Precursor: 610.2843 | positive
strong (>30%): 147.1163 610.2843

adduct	[M+H]+
formula	C35H39N5O3S
smiles	CCn1c(CCCc2ccc(-c3ccc(NS(=O)(=O)c4ccccc4)cn3)cc2)nn(Cc2ccc(C(C)(C)C)cc2)c1=O
instrument	Orbitrap ID-X
collision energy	NCE 20%
